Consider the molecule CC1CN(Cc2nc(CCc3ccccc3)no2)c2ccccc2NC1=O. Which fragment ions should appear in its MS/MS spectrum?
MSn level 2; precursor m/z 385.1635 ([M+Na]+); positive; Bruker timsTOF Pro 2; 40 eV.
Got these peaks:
#m/z  Relative intensity  annotation
84.080  4
92.049  3  C6H6N+
133.076  100  C8H9N2+
155.058  16  C8H8N2Na+
161.108  2  C10H13N2+
190.111  5  C11H14N2O+
198.068  3
211.079  16
211.086  30  C13H11N2O+
259.112  3
291.127  3  C17H15N4O+
291.137  4
295.140  3
Ion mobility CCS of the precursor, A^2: 183.0
